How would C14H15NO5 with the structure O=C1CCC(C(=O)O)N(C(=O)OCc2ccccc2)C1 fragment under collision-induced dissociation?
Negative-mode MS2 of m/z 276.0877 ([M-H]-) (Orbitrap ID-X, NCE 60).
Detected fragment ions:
135.0444:66[C8H7O2-] 125.0236:50[C6H5O3-] 124.0397:313[C6H6NO2-] 107.0496:56[C7H7O-] 98.9955:69[C3HNO3-] 97.0288:114[C5H5O2-] 96.0448:999[C5H6NO-] 94.0291:64[C5H4NO-] 82.0292:192[C4H4NO-] 81.0339:298[C5H5O-] 52.0187:54[C3H2N-] 41.9980:215[CNO-]
